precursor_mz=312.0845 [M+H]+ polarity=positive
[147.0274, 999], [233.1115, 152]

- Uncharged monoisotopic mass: 311.0762
- Formula: C13H17N3O2S2
- Identify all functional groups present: tertiary amine; sulfonamide; benzene ring; piperazine; thiophene
- Output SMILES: NS(=O)(=O)N1CCN(Cc2cc3ccccc3s2)CC1
- Instrument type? Bruker timsTOF Pro 2
- CE: 20 eV
- Collision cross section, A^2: 171.3
